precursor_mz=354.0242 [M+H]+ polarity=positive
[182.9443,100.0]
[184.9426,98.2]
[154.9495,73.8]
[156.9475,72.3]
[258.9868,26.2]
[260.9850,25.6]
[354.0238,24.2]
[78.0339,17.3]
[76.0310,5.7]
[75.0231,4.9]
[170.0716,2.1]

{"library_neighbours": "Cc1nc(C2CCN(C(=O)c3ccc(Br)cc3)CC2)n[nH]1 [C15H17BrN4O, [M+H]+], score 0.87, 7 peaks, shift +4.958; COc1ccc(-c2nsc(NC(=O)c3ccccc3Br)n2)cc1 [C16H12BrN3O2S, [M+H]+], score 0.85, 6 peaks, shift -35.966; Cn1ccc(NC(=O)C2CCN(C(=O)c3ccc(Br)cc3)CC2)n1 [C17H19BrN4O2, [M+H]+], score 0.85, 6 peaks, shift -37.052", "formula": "C17H12BrN3O", "fragments": "258.9868 C12H8BrN2+, 182.9443 C7H4BrO+, 154.9495 C6H4Br+, 78.0339 C5H4N+, 76.0310 C6H4+", "groups": "amide; benzene ring; pyridine; aryl bromide", "smiles": "O=C(c1cccc(Br)c1)N(c1ccccn1)c1ccccn1", "name": "3-bromo-N,N-bis(pyridin-2-yl)benzamide", "instrument": "Bruker timsTOF Pro 2", "collision_energy": "20/40/60 eV combined", "ccs": "168.9"}
